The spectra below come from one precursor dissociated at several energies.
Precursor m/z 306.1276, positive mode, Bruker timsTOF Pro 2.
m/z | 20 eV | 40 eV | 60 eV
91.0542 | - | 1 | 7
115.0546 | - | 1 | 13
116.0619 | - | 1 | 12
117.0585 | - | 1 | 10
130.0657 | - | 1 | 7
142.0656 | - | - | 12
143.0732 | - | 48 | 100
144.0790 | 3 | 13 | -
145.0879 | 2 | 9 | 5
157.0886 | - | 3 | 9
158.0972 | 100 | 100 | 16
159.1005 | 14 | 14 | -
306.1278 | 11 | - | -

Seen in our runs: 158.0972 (C11H12N+) tops the low-energy scan, 143.0732 (C10H9N+) tops the high-energy scan.
Which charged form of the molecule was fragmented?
[M+H]+
Fragmentation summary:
158.0972 C11H12N+; 143.0732 C10H9N+; 142.0656 C10H8N+; 117.0585 C8H7N+; 115.0546 C9H7+
Which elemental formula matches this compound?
C15H19N3O2S
Write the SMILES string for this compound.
Cc1cccc2c(CCNS(=O)(=O)CCCC#N)c[nH]c12
